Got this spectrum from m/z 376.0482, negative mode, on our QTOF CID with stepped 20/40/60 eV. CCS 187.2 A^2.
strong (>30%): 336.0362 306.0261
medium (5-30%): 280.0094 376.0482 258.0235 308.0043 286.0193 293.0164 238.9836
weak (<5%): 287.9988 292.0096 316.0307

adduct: [M-H]-
formula: C15H12ClF4N3O2
smiles: O=C(NC(c1ccc(F)c(Cl)c1)C(F)(F)F)c1cn2c(n1)COCC2
